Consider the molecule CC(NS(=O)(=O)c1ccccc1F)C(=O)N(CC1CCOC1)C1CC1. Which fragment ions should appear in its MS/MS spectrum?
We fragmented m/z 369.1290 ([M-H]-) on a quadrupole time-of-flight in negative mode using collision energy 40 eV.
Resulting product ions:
- medium: 200.0198 [C8H7FNO2S-],369.1251
- large: 95.0312 [C6H4F-],158.9942,180.0117 [C8H6NO2S-]
Ion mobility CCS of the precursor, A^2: 183.6
